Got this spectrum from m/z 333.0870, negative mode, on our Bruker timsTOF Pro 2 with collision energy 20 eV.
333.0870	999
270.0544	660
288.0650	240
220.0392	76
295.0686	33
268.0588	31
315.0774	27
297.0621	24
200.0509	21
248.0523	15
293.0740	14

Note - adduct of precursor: [M-H]-
What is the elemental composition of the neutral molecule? C14H14F4N2O3
List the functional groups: amide, alcohol, benzene ring, piperidine, trifluoromethyl, aryl fluoride
Proposed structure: NC(=O)C1(O)CCCN(C(=O)c2cc(F)cc(C(F)(F)F)c2)C1
